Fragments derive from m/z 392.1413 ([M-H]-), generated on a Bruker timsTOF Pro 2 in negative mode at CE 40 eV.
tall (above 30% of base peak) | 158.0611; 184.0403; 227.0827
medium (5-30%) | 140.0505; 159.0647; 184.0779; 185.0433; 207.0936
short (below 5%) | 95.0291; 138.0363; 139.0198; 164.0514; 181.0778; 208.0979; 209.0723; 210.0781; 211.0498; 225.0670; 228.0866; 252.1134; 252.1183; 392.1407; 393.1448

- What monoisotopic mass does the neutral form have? 393.1489
- Can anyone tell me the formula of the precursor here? C22H19FN3O3-
- Top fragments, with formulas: 227.0827 C13H11N2O2-; 207.0936 C11H12FN2O-; 184.0403 C11H6NO2-; 158.0611 C10H8NO-; 140.0505 C10H6N-
- How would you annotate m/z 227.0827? C13H11N2O2-
- Which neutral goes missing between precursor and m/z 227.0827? C9H8FNO
- Molecular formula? C22H20FN3O3
- rdbe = 14
- Which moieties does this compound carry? amide; phenol; benzene ring; pyridine; piperazine; aryl fluoride
- Structural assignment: Cc1c(C(=O)N2CCN(C(=O)c3ccc(F)cc3)CC2)c(O)nc2ccccc12
- Known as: 3-[4-(4-fluorobenzoyl)piperazine-1-carbonyl]-4-methylquinolin-2-ol
